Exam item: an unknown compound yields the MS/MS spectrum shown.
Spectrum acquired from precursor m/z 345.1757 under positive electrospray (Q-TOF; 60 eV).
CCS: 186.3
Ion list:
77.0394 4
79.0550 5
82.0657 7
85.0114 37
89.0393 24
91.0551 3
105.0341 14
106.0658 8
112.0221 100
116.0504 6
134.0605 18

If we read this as [M+H]+, the neutral should be 345.1757 - 1.0073 = 344.1684 Da.
Accurate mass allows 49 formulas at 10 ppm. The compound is C18H24N4OS (+3.9 ppm, 9 rings plus double bonds).
Peak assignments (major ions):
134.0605 C8H8NO+, loss of C10H17N3S
116.0504 C8H6N+, loss of C10H19N3OS
112.0221 C5H6NS+, loss of C13H19N3O
106.0658 C7H8N+, loss of C11H17N3OS
105.0341 C7H5O+, loss of C11H20N4S; benzoyl
89.0393 C7H5+, loss of C11H20N4OS
82.0657 C5H8N+, loss of C13H17N3OS
Formula C18H24N4OS - structure Cc1ncsc1CN(CC1CCNC1)C(=O)c1ccc(CN)cc1.
